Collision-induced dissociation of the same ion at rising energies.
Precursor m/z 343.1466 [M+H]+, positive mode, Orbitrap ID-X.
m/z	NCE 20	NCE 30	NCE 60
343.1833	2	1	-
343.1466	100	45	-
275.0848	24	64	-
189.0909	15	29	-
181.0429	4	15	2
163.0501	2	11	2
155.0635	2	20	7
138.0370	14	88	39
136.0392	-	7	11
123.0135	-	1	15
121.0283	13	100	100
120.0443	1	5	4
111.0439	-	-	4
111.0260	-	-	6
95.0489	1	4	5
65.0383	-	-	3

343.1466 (C19H23N2O2S+) rules the low-energy spectrum, and 121.0283 (C7H5O2+) rules the high-energy one.
Question: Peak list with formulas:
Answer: 275.0848 C14H15N2O2S+; 189.0909 C12H13O2+; 181.0429 C8H9N2OS+; 163.0501 C8H7N2O2+; 155.0635 C7H11N2S+; 138.0370 C7H8NS+; 136.0392 C7H6NO2+; 123.0135 C6H5NS+
Question: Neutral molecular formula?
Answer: C19H22N2O2S
Question: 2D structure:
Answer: CCc1ccc(C=NNC(=O)c2ccc(OC3CCCC3)cc2)s1
Question: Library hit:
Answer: 4-(cyclopentyloxy)-N'-[(5-ethyl-2-thienyl)methylene]benzohydrazide
